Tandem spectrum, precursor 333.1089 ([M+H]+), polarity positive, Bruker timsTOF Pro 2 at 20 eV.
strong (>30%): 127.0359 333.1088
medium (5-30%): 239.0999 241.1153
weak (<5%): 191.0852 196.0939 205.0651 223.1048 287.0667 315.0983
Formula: C14H18F2N2O3S
Rdbe: 6
Smiles: CCS(=O)(=O)NC1CCCN(Cc2ccc(F)cc2F)C1=O
